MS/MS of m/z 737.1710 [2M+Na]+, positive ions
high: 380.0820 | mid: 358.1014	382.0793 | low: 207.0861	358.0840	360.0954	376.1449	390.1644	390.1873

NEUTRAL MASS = 357.0914
FORMULA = C15H20ClN3O3S
RDBE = 7
GROUPS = amide; aniline nitrogen; sulfonamide; benzene ring; aryl chloride
SMILES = CN(CC(=O)N1CCN(C2CC2)c2cc(Cl)ccc21)S(C)(=O)=O
INSTRUMENT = Bruker timsTOF Pro 2
COLLISION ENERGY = 40 eV
CCS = 251.7
